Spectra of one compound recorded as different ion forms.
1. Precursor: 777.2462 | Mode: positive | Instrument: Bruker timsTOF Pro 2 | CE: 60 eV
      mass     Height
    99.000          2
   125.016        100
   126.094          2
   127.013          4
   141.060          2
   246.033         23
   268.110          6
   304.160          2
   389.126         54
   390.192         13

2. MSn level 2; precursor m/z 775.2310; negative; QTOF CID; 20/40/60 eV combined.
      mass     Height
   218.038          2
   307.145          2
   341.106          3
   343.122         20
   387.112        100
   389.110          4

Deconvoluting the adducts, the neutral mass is 388.1195 from 777.2462 as [2M+H]+; 388.1191 from 775.2310 as [2M-H]-.
formula	C20H21ClN2O4
fragments	from the [2M+H]+ precursor, 389.126 C20H22ClN2O4+, 125.016 C7H6Cl+
smiles	CC1CCC(C(=O)O)CN1C(=O)c1ccc(=O)n(Cc2ccccc2Cl)c1
